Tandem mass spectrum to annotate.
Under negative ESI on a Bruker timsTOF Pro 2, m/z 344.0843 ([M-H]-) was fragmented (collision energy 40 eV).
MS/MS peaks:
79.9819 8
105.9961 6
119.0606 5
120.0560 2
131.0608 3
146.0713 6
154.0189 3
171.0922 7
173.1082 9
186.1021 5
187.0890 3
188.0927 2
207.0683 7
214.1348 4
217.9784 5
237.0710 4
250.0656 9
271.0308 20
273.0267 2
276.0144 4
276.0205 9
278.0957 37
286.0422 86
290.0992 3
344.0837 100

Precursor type [M-H]-; M(neutral) = 344.0843 + 1.0073 = 345.0916 Da.
Against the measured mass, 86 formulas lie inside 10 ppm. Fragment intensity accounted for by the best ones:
C14H20ClN3O3S +0.5 ppm, 96%
C13H20N3O4PS +1.1 ppm, 96%
C12H22ClFNO5P +2.2 ppm, 92%
C8H21ClN7O2PS +3.5 ppm, 93%
Fragments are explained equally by C14H20ClN3O3S and C13H20N3O4PS; identified formula C14H20ClN3O3S (+0.5 ppm, RDBE 6).
Breaking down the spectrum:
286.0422 C11H13ClN3O2S-, loss of C3H6O
278.0957 C13H16N3O2S-, loss of CH3ClO
276.0205 C9H11ClN3O3S-, loss of C5H8
271.0308 C11H12ClN2O2S-, loss of C3H7NO
250.0656 C11H12N3O2S-, loss of C3H7ClO
105.9961 C2H4NO2S-, loss of C12H15ClN2O
79.9819 H2NO2S-, loss of C14H17ClN2O
Putative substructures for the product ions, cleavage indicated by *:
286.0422 *Nc1ncc(S(=O)(=O)N2CCCC3CC32)cc1Cl
278.0957 *CCNc1ncc(S(=O)(=O)N2CCCC3CC32)cc1*
276.0205 *CN(*)S(=O)(=O)c1cnc(NCCCO)c(Cl)c1
271.0308 *c1ncc(S(=O)(=O)N2CCCC3CC32)cc1Cl
What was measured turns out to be O=S(=O)(c1cnc(NCCCO)c(Cl)c1)N1CCCC2CC21, i.e. C14H20ClN3O3S.
